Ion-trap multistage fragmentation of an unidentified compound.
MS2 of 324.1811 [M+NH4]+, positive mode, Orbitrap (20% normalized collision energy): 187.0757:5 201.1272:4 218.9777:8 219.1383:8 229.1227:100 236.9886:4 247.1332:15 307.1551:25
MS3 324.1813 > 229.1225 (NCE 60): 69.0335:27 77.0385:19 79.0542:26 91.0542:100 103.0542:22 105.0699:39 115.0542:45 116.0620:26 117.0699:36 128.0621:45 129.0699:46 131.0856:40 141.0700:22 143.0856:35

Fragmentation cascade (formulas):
C17H26NO5+ -(C2H9NO3)-> C15H17O2+
- What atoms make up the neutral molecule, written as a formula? C17H22O5
- Biosynthesis-based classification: Terpenoids > Sesquiterpenoids > Eudesmane sesquiterpenoids
- Best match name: (9a-hydroxy-3,8a-dimethyl-5-methylidene-2-oxo-4,4a,6,7,8,9-hexahydrobenzo[f][1]benzofuran-8-yl) acetate
- Connectivity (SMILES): C=C1CCC(OC(C)=O)C2(C)CC3(O)OC(=O)C(C)=C3CC12
